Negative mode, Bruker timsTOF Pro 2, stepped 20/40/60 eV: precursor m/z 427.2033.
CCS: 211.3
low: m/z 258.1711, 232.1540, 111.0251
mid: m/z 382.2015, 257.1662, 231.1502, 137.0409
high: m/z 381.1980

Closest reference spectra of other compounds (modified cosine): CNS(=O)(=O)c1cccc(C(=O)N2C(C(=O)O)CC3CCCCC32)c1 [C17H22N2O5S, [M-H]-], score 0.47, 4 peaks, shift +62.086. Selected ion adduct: [M+HCOO]-. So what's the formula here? C23H27FN2O2. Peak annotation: 381.1980 C23H26FN2O2-, 257.1662 C16H21N2O-, 231.1502 C14H19N2O-, 137.0409 C8H6FO-. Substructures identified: amide, tertiary amine, benzene ring, piperidine, aryl fluoride. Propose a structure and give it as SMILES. CC1(C(=O)NC2COc3ccc(F)cc3C2)CCN(Cc2ccccc2)CC1.
